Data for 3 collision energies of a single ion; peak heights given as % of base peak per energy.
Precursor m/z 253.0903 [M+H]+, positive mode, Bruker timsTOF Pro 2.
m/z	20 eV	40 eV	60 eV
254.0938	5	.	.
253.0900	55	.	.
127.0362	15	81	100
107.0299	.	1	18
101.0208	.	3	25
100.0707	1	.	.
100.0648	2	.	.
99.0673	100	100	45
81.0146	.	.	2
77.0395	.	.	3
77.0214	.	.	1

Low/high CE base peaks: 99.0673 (C3H7N4+) / 127.0362 (C7H5F2+).
FRAGMENTS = 127.0362 C7H5F2+; 99.0673 C3H7N4+
FORMULA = C11H10F2N4O
SMILES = Cn1cnnc1NC(=O)Cc1ccc(F)cc1F
